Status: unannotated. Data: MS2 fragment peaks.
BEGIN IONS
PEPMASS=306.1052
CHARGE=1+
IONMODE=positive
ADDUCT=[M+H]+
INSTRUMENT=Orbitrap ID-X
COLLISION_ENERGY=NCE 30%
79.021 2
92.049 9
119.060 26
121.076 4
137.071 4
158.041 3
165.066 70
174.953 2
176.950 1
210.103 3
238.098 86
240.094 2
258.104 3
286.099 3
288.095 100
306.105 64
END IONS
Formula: C15H13F2N3O2
Smiles: O=C(Nc1ccc(OC(F)F)cc1)c1cc2c(nn1)CCC2
